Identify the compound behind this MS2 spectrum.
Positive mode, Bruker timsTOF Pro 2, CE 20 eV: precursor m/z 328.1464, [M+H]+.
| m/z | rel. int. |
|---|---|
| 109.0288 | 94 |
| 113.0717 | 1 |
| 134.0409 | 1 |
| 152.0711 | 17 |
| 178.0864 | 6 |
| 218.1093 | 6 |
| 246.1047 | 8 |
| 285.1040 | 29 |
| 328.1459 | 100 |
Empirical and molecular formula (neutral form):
C18H18FN3O2
Q: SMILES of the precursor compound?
Cc1ccc(C(=O)N2CCN(Cc3cc(C#N)ccc3F)CC2)o1
State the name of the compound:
4-fluoro-3-{[4-(5-methylfuran-2-carbonyl)piperazin-1-yl]methyl}benzonitrile
